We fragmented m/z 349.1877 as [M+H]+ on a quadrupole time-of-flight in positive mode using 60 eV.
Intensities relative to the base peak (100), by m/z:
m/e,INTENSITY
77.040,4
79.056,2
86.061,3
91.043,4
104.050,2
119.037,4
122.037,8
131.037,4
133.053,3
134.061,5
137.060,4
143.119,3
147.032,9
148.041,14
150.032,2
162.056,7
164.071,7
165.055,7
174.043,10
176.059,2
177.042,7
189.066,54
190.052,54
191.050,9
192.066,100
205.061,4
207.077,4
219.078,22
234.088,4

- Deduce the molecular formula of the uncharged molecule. C17H24N4O4
- Any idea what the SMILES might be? CCNC(=O)CN(CC)Cc1nc2cc(OC)c(OC)cc2c(=O)[nH]1
